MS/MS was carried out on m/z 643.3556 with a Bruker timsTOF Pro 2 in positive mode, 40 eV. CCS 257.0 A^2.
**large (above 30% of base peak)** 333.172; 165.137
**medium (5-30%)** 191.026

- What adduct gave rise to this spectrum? [2M+Na]+
- Neutral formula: C15H26N4OS
- Assign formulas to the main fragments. 333.172 C15H26N4NaOS+, 191.026 C7H8N2NaOS+, 165.137 C8H18N2Na+
- Substructures: tertiary amine, urea, thiazole
- Annotation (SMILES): Cc1nc(CNC(=O)N(C)CC2(N(C)C)CCC2)sc1C
